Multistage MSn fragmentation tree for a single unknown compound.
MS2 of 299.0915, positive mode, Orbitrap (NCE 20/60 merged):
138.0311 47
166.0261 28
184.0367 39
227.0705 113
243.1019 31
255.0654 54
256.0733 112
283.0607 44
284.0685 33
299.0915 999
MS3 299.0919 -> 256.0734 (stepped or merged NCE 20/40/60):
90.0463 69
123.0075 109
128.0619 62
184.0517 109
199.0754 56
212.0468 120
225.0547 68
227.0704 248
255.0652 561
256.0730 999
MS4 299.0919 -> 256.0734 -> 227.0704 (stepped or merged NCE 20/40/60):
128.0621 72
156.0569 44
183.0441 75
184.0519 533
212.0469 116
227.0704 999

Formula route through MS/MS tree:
C17H15O5+ -(C2H3O)-> C15H12O4+ -(CHO)-> C14H11O3+
Q: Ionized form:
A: [M+H]+
Q: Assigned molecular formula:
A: C17H14O5
Q: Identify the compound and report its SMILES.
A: COc1ccc(-c2coc3cc(OC)cc(O)c3c2=O)cc1
